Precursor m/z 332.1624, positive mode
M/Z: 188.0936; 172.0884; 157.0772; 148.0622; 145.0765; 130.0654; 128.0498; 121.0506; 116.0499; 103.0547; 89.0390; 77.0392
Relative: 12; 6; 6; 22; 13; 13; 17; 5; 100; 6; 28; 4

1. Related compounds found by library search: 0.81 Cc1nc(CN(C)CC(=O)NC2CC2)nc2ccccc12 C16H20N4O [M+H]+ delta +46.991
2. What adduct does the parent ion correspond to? [M+H]+
3. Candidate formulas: C16H26ClNO4 (+0.3 ppm), C18H17N7 (+1.8 ppm), C12H27F2N3OS2 (-3.7 ppm), C14H22F5NO2 (-5.9 ppm); 44 CHNOPSFCl formulas within 10 ppm
4. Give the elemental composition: C18H17N7
5. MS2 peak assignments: 188.0936 C9H10N5+, 172.0884 C10H10N3+, 157.0772 C10H9N2+, 148.0622 C6H6N5+, 145.0765 C9H9N2+, 128.0498 C9H6N+, 121.0506 C5H5N4+, 77.0392 C6H5+
6. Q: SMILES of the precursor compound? n1cn(C2CC2)c2ncnc(NCc3nc(C)c4ccccc4n3)c12
7. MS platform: Bruker timsTOF Pro 2
8. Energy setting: 60 eV
9. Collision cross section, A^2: 180.5
